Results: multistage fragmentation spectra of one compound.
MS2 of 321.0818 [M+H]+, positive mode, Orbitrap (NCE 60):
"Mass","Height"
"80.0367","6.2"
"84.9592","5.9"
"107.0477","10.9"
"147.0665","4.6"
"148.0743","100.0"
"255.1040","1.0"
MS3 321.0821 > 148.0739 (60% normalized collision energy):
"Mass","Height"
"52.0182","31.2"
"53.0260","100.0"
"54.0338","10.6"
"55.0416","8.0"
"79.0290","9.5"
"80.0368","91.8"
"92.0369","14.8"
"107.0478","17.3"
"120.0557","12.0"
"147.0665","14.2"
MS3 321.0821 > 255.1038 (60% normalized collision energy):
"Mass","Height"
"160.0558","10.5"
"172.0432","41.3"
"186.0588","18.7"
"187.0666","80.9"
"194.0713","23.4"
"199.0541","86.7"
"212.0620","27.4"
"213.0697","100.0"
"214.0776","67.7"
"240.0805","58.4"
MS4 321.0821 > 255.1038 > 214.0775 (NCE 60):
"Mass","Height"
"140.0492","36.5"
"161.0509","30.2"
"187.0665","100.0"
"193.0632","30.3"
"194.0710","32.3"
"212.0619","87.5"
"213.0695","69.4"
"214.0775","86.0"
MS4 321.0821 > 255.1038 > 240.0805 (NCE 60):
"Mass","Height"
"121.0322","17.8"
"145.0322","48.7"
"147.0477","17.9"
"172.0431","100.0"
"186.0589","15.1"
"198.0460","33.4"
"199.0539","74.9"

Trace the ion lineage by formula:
C14H14FN4O2S+ -(C7H6FO2S)-> C7H8N4+
Q: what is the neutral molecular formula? C14H13FN4O2S
Assigned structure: Cc1nc2c(NS(=O)(=O)c3ccc(F)c(C)c3)cccn2n1
Name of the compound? 4-FLUORO-3-METHYL-N-{2-METHYL-[1,2,4]TRIAZOLO[1,5-A]PYRIDIN-8-YL}BENZENE-1-SULFONAMIDE
